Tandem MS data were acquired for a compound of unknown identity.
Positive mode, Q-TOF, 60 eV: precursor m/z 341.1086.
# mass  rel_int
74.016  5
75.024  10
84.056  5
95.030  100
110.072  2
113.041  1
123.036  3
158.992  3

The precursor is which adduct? [M+H]+
Give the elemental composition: C14H17FN4O3S
Which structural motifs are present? methoxy, sulfonamide, benzene ring, pyrrolidine, aryl fluoride
Putative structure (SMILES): C1(OC)CC(c2nncn2C)N(S(=O)(=O)c2cccc(F)c2)C1
Q: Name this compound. 3-[(2S,4R)-1-(3-fluorobenzenesulfonyl)-4-methoxypyrrolidin-2-yl]-4-methyl-4H-1,2,4-triazole
